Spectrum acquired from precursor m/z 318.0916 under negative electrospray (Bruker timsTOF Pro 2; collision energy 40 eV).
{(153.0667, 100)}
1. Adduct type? [M-H]-
2. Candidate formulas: C15H17N3O3S (-0.6 ppm), C10H20F2NO6P (-2.4 ppm), C15H15ClFN5 (-3.5 ppm), C11H13N9OS (+7.8 ppm), C7H13F4N7O3 (-8.5 ppm); 61 CHNOPSFCl formulas within 10 ppm
3. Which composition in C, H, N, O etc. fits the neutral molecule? C15H17N3O3S
4. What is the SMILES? COc1cccc(-c2nsc(NC(=O)COCC3CC3)n2)c1
